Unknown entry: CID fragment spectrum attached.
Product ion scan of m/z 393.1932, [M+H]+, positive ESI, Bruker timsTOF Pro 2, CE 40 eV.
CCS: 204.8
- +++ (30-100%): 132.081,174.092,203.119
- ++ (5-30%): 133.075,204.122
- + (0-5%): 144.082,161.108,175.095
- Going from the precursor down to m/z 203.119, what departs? C10H10N2O2
- Provide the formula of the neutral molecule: C22H24N4O3
- What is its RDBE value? 13
- Give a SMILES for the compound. CCOc1ccc(-c2noc(CN3CCc4c(cccc4NC(C)=O)C3)n2)cc1
- Name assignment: N-(2-{[3-(4-ethoxyphenyl)-1,2,4-oxadiazol-5-yl]methyl}-1,2,3,4-tetrahydroisoquinolin-5-yl)acetamide
